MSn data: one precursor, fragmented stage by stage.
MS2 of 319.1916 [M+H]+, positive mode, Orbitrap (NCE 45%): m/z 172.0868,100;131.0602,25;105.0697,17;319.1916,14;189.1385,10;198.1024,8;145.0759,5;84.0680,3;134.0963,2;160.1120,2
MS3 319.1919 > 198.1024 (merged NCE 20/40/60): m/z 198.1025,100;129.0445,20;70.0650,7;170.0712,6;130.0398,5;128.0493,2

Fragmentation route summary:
C20H23N4+ -(C8H11N)-> C12H12N3+
Provide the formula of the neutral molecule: C20H22N4
Proposed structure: c1ccccc1CCN1CCN(c2ncnc3ccccc23)CC1
